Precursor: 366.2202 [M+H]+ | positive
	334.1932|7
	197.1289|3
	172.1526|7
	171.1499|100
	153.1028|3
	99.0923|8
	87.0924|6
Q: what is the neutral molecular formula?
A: C19H28FN3O3
Q: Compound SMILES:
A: COC(CNC(=O)N1CCN(C2CCOCC2)CC1)c1ccc(F)cc1
Q: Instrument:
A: Bruker timsTOF Pro 2
Q: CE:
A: stepped 20/40/60 eV
